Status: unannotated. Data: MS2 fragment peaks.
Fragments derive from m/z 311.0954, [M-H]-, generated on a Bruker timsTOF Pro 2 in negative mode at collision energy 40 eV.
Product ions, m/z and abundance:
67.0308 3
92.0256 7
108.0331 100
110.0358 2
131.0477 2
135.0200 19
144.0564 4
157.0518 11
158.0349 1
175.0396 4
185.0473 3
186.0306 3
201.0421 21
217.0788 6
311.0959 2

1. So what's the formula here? C16H13FN4O2
2. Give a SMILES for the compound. O=C(Nc1cccn(Cc2ccc(F)cc2)c1=O)c1cnc[nH]1
